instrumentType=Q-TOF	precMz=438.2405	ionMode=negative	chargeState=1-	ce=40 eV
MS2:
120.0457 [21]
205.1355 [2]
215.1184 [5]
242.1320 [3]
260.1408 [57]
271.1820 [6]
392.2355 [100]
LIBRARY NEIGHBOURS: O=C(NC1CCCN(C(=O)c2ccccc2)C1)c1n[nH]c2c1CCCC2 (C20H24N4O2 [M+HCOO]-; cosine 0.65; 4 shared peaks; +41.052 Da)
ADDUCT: [M+HCOO]-
NEUTRAL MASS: 393.2416
CANDIDATE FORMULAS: C18H37Cl2N5 (-0.8 ppm), C24H31N3O2 (+1.7 ppm), C22H36NO3P (-2.5 ppm), C21H35N3O2S (-6.9 ppm), C12H28F5N9 (+8.9 ppm); 36 CHNOPSFCl formulas within 10 ppm
FORMULA: C24H31N3O2
FRAGMENTS: 392.2355 C24H30N3O2-, 271.1820 C17H23N2O-, 260.1408 C14H18N3O2-, 242.1320 C14H16N3O-, 215.1184 C13H15N2O-, 120.0457 C7H6NO-
SMILES: Cc1ccc(C(C)NC(=O)CN2CCC(NC(=O)c3ccccc3)CC2)cc1C
